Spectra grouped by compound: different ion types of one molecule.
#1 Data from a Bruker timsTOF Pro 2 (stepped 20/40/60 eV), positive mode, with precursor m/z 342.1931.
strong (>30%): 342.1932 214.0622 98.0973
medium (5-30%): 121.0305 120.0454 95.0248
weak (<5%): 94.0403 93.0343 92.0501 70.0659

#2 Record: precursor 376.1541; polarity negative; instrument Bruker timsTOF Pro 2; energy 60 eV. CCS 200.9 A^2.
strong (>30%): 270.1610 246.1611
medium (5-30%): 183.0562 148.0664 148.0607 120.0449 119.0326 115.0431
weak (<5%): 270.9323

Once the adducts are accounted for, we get 341.1858 from 342.1931 as [M+H]+; 341.1847 from 376.1541 as [M+Cl]-.
{"formula": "C18H23N5O2", "fragments": "from the [M+Cl]- precursor, 246.1611 C14H20N3O-, 183.0562 C11H7N2O-, 120.0449 C7H6NO-, 115.0431 C8H5N-", "smiles": "CN1CCCC(N(C)C(=O)c2ccc(NC(=O)c3cc[nH]n3)cc2)C1", "name": "N-{4-[methyl(1-methylpiperidin-3-yl)carbamoyl]phenyl}-1H-pyrazole-3-carboxamide"}
